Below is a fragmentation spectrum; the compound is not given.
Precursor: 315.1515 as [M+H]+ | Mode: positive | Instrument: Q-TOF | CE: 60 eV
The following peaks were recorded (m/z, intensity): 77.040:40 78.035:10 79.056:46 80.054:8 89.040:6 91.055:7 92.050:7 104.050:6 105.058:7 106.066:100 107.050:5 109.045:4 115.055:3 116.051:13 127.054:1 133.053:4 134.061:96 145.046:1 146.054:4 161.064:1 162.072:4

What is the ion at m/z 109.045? C7H6F+
Best-fit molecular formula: C18H19FN2O2
What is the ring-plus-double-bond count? 10
SMILES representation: NC(=O)c1cccc(CN2CC(O)CC2c2cccc(F)c2)c1
